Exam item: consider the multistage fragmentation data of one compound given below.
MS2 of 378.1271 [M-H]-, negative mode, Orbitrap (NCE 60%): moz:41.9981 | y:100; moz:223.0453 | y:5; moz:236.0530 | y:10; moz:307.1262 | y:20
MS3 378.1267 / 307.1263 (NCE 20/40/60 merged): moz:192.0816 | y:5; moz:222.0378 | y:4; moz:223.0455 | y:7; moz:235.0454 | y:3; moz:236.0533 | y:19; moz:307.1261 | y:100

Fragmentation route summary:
C21H20N3O2S-, minus C2HNO2 gives C19H19N2S-
What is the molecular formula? C21H21N3O2S
Predicted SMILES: NC1CCCN(c2c(C=C3SC(=O)NC3=O)cccc2-c2ccccc2)C1
